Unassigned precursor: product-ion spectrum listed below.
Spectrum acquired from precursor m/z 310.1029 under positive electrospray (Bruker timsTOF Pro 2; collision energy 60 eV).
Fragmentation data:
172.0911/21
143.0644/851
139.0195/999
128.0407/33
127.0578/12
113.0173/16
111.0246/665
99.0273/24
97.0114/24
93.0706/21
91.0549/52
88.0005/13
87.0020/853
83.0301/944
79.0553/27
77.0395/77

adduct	[M+H]+
fragments	139.0195 C7H4FO2+, 128.0407 C5H8N2S+, 111.0246 C6H4FO+, 87.0020 C2H3N2S+, 83.0301 C5H4F+
formula	C14H16FN3O2S
rdbe	8
groups	amide, phenol, benzene ring, aryl fluoride
smiles	CC(C)(C)c1nnc(CNC(=O)c2cc(F)ccc2O)s1
